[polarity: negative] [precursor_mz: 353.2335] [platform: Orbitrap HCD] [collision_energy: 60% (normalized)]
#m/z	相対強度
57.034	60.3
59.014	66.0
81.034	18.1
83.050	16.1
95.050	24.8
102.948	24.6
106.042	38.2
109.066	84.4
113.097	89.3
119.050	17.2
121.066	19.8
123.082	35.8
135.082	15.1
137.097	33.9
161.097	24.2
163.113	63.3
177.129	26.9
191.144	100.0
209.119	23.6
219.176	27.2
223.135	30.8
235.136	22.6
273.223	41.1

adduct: [M-H]-
formula: C20H34O5
smiles: CCCCCC(O)C=CC1C(O)CC(=O)C1CCCCCCC(=O)O
name: alprostadil
